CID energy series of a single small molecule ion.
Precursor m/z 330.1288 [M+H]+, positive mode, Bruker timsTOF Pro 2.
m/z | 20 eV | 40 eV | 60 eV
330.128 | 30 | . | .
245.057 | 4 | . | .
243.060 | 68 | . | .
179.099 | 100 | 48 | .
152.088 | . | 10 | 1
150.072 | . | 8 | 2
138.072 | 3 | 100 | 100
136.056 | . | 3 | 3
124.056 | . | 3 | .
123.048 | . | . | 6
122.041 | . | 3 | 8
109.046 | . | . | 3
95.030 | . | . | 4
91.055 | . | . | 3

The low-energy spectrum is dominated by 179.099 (C10H12FN2+), the high-energy spectrum by 138.072 (C8H9FN+).
Can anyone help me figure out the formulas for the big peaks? 243.060 C10H12FN2O2S+, 179.099 C10H12FN2+, 152.088 C9H11FN+, 138.072 C8H9FN+. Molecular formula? C14H20FN3O3S. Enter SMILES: O=S(=O)(N1CCOCC1)N1CCN(c2ccc(F)cc2)CC1.
